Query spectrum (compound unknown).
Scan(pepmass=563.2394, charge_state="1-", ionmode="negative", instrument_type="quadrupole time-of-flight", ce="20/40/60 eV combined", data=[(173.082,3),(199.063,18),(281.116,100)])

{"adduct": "[2M-H]-", "formula": "C14H14N6O", "smiles": "n1[nH]c(C)nc1-c1cccc(NC(=O)c2cnn(C)c2)c1"}
